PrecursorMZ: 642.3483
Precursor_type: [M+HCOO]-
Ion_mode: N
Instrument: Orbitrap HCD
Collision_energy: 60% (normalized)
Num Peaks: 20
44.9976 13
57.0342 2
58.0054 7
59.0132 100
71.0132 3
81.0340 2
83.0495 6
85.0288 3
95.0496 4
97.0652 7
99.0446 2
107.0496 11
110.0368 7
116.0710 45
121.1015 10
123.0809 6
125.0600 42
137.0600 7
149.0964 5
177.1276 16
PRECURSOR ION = C32H52NO12-
DIAGNOSTIC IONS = 59.0132 = acetate or sugar cross-ring ion
FORMULA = C31H51NO10
GROUPS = lactone; ketone; aldehyde; alcohol; tertiary amine
SMILES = CCC1OC(=O)CC(O)C(C)C(OC2OC(C)C(O)C(N(C)C)C2O)C(CC=O)CC(C)C(=O)C=CC(C)=CC1CO
NAME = Mycaminosyltylonolide
